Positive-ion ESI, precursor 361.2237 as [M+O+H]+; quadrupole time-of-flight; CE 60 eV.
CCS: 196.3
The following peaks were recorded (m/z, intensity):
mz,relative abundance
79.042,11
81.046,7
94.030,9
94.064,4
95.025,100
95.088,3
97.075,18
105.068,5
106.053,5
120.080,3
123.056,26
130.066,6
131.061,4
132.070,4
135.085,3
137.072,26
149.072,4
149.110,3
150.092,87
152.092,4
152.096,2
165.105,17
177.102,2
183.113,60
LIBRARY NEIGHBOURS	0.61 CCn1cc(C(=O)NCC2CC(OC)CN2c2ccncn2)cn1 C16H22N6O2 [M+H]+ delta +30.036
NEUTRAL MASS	344.2212
CANDIDATE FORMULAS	C11H30ClFN8O (0.0 ppm), C19H28N4O2 (+0.8 ppm), C17H33N2O3P (-4.0 ppm), C9H29FN10OS (-4.5 ppm), C16H32N4O2S (-9.0 ppm); 23 CHNOPSFCl formulas within 10 ppm
FORMULA	C19H28N4O2
SMILES	CCn1nccc1C1OCCC1CNC(=O)c1cc(CC(C)C)c[nH]1
